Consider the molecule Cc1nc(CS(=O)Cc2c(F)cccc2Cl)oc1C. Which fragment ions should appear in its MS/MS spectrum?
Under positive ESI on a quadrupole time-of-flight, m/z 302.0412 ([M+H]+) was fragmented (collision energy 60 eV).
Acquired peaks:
111.068, 1.00 C6H9NO+ | 110.060, 0.41 C6H8NO+ | 68.050, 0.27 C4H6N+ | 82.066, 0.12 C5H8N+ | 69.034, 0.08 | 70.042, 0.06 | 96.045, 0.03 C5H6NO+
CCS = 157.9
